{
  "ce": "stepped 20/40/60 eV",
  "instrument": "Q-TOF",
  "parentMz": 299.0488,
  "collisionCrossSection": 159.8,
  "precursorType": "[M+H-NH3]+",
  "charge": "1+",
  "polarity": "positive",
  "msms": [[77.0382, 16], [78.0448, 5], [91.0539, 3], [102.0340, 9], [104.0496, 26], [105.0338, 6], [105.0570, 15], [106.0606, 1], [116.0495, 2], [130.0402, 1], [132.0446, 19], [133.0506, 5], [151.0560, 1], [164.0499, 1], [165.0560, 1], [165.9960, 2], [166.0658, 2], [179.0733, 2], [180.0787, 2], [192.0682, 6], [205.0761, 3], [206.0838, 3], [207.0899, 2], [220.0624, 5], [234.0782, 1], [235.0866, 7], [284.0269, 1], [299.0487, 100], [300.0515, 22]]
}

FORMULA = C15H13N3O3S
GROUPS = amide; aniline nitrogen; nitrile; sulfonamide; benzene ring
SMILES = CN(c1ccccc1C(N)=O)S(=O)(=O)c1ccccc1C#N
